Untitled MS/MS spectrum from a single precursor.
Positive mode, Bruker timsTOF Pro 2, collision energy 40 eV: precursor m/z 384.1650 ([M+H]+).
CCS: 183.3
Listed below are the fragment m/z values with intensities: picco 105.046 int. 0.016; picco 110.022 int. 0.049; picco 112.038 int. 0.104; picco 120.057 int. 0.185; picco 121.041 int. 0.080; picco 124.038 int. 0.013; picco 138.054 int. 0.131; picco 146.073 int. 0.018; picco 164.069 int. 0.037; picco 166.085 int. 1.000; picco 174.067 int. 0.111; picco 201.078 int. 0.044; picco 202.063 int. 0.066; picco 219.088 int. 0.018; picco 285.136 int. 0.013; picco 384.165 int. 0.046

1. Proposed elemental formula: C17H20F3N5O2
2. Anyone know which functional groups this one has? amide; tertiary amine; pyridine; piperidine; trifluoromethyl
3. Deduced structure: O=C(CCc1nc(-c2ccncc2)no1)NC1CCN(CC(F)(F)F)CC1
